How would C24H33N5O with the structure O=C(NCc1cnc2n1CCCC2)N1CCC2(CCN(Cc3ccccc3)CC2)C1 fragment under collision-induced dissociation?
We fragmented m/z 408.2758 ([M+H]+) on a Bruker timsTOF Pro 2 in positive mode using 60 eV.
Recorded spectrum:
- 30-100%: 178.0985 [C9H12N3O+]
- 5-30%: 123.0922 [C7H11N2+],135.0927 [C8H11N2+]
- 0-5%: 91.0546 [C7H7+]
CCS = 215.1
